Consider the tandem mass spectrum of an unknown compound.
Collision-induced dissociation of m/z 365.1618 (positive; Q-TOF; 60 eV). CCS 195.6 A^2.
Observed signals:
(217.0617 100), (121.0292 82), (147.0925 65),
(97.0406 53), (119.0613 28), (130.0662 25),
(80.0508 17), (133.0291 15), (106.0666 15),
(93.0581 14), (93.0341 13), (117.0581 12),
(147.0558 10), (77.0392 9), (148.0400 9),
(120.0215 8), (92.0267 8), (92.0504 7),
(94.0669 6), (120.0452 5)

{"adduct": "[M+H]+", "formula": "C20H20N4O3", "smiles": "Cc1nc(COc2ccc(C(=O)N3CCCC3c3ccncc3)cc2)no1"}
